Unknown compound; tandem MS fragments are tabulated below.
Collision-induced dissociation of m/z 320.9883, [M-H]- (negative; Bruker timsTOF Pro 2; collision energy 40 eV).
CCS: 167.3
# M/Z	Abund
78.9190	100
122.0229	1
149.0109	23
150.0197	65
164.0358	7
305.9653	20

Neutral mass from [M-H]-: 320.9883 + 1.0073 = 321.9956 Da.
The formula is C13H11BrN2O3 (+0.8 ppm, RDBE 9).
Given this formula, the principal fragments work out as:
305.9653 C12H7BrN2O3-, loss of a methyl radical (CH3)
164.0358 C8H6NO3-, loss of C5H4BrN
150.0197 C7H4NO3-, loss of C6H6BrN
149.0109 C7H3NO3-, loss of C6H7BrN
78.9190 Br-, loss of C13H10N2O3; bromide
Portions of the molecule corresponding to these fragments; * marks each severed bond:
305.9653 *Oc1cccc(NC(=O)c2ccc(Br)cn2)c1O
164.0358 *C(=O)Nc1cccc(OC)c1O
150.0197 *Oc1cccc(NC(*)=O)c1O
149.0109 *Oc1cccc(NC(*)=O)c1O
Everything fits 5-bromo-N-(2-hydroxy-3-methoxyphenyl)pyridine-2-carboxamide, C13H11BrN2O3, SMILES COc1cccc(NC(=O)c2ccc(Br)cn2)c1O.
